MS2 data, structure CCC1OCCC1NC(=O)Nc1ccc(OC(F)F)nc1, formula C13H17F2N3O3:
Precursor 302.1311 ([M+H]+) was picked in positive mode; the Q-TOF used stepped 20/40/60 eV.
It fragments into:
76.0189(5) 81.0703(10) 91.0295(15) 93.0452(27) 99.0810(5) 109.0400(4) 116.1074(12) 119.0245(100) 136.0510(35) 137.0350(22) 139.0305(20) 167.0255(10) 187.0316(52) 204.0584(15) 234.1239(24) 302.1314(83)
